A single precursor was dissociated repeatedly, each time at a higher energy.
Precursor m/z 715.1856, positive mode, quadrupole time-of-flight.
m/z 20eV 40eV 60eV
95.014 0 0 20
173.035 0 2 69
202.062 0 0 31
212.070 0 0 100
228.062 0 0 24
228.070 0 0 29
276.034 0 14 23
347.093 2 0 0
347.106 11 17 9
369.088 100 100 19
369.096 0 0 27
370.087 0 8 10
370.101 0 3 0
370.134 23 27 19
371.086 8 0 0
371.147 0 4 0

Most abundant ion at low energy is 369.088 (C17H18N2NaO4S+); at high energy it is 212.070 (C13H10NO2+).
Adduct: [2M+Na]+
Fragments: 369.088 C17H18N2NaO4S+, 212.070 C13H10NO2+
Formula: C17H18N2O4S
Name: 1-(furan-2-carbonyl)-5-(pyrrolidine-1-sulfonyl)-2,3-dihydro-1H-indole
Smiles: O=C(c1ccco1)N1CCc2cc(S(=O)(=O)N3CCCC3)ccc21
